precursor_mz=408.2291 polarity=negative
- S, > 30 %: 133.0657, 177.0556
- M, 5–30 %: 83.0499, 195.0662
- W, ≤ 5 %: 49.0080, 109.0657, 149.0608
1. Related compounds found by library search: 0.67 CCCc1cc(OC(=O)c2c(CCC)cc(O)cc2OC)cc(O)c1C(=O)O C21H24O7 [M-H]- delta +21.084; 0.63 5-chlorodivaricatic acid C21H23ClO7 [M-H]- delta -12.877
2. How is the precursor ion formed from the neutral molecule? [M-H]-
3. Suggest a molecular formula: C24H31N3O3
4. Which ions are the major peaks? 177.0556 C10H9O3-, 149.0608 C9H9O2-, 133.0657 C9H9O-, 83.0499 C5H7O-
5. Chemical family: Benzoic acids and derivatives
6. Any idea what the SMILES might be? CC(C)c1cc(C(=O)N2Cc3ccc(CN4CCN(C)CC4)cc3C2)c(O)cc1O
7. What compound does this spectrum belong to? Onalespib
8. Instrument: Orbitrap ID-X
9. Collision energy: NCE 60
